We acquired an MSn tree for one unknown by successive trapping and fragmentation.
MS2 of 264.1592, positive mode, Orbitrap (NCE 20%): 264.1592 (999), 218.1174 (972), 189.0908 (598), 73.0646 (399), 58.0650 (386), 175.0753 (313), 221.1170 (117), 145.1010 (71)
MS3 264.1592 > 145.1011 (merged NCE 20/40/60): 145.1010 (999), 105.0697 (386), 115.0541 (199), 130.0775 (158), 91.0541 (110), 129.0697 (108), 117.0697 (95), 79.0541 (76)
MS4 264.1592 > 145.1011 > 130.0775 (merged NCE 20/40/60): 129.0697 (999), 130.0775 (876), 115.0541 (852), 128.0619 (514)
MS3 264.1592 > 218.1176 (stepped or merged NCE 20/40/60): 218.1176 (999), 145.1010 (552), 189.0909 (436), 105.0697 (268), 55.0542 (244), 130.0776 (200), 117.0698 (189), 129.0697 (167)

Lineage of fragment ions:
C15H22NO3+ -(C4H9NO3)-> C11H13+ -(CH3)-> C10H10+
C15H22NO3+ -(C2H6O)-> C13H16NO2+
Adduct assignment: [M+H]+
Chemical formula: C15H21NO3
Deduced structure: CCOC1CCNC(c2ccc(C(=O)OC)cc2)C1
